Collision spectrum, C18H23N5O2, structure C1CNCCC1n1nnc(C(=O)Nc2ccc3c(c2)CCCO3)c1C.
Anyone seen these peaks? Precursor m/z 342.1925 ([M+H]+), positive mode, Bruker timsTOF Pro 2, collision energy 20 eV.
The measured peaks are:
strong (>30%): 342.1923 [C18H24N5O2+] 231.1133 127.1232 84.0809 [C5H10N+]
medium (5-30%): 314.1875 216.1017 188.1077 82.0653 [C5H8N+]
Ion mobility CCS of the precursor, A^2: 200.3
